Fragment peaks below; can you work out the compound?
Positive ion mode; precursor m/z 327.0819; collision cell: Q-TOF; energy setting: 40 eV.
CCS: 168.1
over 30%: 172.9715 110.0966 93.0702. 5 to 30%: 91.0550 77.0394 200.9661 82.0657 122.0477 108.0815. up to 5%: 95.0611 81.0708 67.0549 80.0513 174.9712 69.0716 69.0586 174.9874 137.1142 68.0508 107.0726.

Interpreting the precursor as [M+H]+ gives M = 327.0819 - 1.0073, i.e. 326.0746 Da.
Elemental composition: C13H19BrN4O, +1.2 ppm, RDBE 6.
Taking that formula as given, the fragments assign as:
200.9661 C6H6BrN2O+, loss of C7H14N2
172.9715 C5H6BrN2+, loss of C8H14N2O
122.0477 C6H6N2O+, loss of C7H14BrN2
110.0966 C7H12N+, loss of C6H8BrN3O
108.0815 C7H10N+, loss of C6H10BrN3O
93.0702 C7H9+, loss of C6H11BrN4O
91.0550 C7H7+, loss of C6H13BrN4O
82.0657 C5H8N+, loss of C8H12BrN3O
77.0394 C6H5+, loss of C7H15BrN4O
The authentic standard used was N-{3-aminospiro[3.3]heptan-1-yl}-2-(4-bromo-1-methyl-1H-pyrazol-5-yl)acetamide, C13H19BrN4O, SMILES Cn1ncc(Br)c1CC(=O)NC1CC(N)C12CCC2.
